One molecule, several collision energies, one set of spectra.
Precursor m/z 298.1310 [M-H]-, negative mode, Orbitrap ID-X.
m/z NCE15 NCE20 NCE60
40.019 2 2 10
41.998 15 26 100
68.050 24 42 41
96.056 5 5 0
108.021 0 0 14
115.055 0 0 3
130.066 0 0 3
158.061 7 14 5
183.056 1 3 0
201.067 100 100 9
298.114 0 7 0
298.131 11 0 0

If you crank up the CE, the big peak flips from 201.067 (C11H9N2O2-) to 41.998 (CNO-).
- Major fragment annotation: 201.067 C11H9N2O2-; 158.061 C10H8NO-; 41.998 CNO-
- Determine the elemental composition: C15H17N5O2
- Translate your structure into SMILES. CCn1nncc1C(=O)N1Cc2ccccc2CC1C(N)=O
